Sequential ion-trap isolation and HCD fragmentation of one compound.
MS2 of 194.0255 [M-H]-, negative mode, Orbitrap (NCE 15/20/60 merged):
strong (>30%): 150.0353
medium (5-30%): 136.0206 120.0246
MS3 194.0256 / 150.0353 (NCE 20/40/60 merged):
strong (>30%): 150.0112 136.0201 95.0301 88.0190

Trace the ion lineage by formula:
C9H5FNO3-, minus CO2 gives C8H5FNO-
Best-fit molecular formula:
C9H6FNO3
What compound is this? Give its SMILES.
O=C(O)Cc1noc2ccc(F)cc12
